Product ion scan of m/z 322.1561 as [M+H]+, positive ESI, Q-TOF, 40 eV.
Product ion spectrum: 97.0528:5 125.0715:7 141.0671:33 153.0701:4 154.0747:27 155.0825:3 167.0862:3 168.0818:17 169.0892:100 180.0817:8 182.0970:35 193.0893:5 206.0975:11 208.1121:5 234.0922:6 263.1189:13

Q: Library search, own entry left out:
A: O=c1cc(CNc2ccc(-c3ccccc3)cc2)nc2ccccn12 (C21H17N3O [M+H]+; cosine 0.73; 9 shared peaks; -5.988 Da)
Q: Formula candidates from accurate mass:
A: C19H19N3O2 (+3.4 ppm), C13H21F2N3O4 (-3.7 ppm), C16H23ClF3N (+5.3 ppm), C9H23N9S2 (-9.2 ppm); 33 CHNOPSFCl formulas within 10 ppm
Q: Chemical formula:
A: C19H19N3O2
Q: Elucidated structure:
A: Cn1c(CNc2ccc(-c3ccccc3)cc2)cc(=O)n(C)c1=O
